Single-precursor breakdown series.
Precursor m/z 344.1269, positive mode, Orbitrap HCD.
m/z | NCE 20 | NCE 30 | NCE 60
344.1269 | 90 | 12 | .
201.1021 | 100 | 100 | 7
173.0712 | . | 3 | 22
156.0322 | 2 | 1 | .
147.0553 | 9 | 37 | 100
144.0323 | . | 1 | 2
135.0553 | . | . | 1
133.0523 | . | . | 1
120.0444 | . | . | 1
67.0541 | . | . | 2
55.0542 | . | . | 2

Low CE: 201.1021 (C12H13N2O+) most intense. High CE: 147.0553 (C8H7N2O+) most intense.
Precursor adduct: [M+H]+
Assigned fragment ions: 201.1021 C12H13N2O+; 173.0712 C10H9N2O+; 147.0553 C8H7N2O+
Elemental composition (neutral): C17H18ClN5O
Elucidated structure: C1CC(N(C)c2ncc(Cl)cn2)CCN1c1nc2ccccc2o1
